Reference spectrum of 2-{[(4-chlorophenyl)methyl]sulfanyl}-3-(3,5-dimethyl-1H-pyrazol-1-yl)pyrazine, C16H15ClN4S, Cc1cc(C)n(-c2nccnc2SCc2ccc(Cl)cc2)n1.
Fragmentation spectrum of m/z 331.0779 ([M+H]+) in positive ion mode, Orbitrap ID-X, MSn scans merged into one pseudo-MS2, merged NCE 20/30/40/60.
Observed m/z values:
minor (≤ 5 %):
65.038, 74.999
intermediate (5–30 %):
89.038, 98.999, 63.023, 90.046, 72.984
dominant (> 30 %):
125.015, 331.077
